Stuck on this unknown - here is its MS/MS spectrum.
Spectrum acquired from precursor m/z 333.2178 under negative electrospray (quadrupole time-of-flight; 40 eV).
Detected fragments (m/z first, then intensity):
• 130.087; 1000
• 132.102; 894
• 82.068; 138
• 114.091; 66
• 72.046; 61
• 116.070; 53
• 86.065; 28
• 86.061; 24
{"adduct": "[M-H]-", "formula": "C19H30N2O3", "smiles": "CC(O)CN(C(=O)NC1CCC(c2ccccc2)CC1)C(C)CO"}
